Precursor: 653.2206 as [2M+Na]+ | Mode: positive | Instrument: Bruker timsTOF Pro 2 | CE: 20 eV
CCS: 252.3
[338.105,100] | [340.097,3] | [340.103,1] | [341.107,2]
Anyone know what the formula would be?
C15H17N5OS
